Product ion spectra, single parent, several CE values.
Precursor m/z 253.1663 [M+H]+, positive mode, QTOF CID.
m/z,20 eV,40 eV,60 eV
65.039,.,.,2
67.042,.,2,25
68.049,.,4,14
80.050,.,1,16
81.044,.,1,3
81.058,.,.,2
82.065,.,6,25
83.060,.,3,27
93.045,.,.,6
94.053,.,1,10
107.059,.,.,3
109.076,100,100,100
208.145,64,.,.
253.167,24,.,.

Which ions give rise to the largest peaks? 208.145 C11H18N3O+; 109.076 C6H9N2+; 94.053 C5H6N2+; 83.060 C4H7N2+; 82.065 C5H8N+; 80.050 C5H6N+; 68.049 C4H6N+; 67.042 C4H5N+
Deduce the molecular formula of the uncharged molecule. C12H20N4O2
Structure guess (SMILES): CC1OCCN(CCc2cnn(C)c2)C1C(N)=O
